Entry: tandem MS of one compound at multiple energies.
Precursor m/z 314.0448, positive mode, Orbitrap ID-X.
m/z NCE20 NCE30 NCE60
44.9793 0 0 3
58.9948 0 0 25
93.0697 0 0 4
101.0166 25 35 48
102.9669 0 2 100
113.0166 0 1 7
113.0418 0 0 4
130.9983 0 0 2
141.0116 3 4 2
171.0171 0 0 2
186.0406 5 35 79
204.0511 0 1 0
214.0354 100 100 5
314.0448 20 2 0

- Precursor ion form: [M+H]+
- What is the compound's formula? C12H15N3OS3
- Predicted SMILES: CC(C)(C)c1csc(SCC(=O)Nc2nccs2)n1
